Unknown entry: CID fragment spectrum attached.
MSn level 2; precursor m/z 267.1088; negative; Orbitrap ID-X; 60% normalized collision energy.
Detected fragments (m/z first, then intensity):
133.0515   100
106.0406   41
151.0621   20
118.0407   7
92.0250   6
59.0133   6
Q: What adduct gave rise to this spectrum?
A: [M-H]-
Q: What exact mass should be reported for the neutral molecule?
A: 268.1172
Q: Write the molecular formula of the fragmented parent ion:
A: C11H15N4O4-
Q: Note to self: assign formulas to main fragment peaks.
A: 151.0621 C6H7N4O-; 133.0515 C6H5N4-; 118.0407 C6H4N3-; 106.0406 C5H4N3-; 92.0250 C4H2N3-
Q: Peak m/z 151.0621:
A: C6H7N4O-
Q: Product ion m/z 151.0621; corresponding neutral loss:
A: C5H8O3
Q: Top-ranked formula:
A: C11H16N4O4
Q: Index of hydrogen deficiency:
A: 6
Q: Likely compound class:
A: Organoheterocyclic compounds / Imidazodiazepines
Q: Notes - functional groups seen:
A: alcohol; aniline nitrogen; imidazole
Q: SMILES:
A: OCC1OC(n2cnc3c2NC=NCC3O)CC1O
Q: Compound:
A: pentostatin
Q: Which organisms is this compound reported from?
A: Streptomyces antibioticus, Aspergillus nidulans
